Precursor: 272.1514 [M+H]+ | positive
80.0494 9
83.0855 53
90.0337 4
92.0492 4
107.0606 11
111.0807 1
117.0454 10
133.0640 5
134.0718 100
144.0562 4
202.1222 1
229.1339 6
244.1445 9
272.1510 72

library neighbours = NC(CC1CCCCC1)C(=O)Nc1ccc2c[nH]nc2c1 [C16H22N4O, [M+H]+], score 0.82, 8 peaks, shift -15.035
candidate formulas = C14H17N5O (+3.0 ppm), C10H22FNO6 (+3.7 ppm), C13H22ClN3O (-3.7 ppm), C13H21NO5 (+7.9 ppm); 14 CHNOPSFCl formulas within 10 ppm
formula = C14H17N5O
precursor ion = C14H18N5O+
fragments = 92.0492 C6H6N+, 83.0855 C6H11+, 80.0494 C5H6N+
smiles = O=C(Nc1cccc(-n2cnnn2)c1)C1CCCCC1
instrument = Bruker timsTOF Pro 2
collision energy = stepped 20/40/60 eV
ccs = 175.5
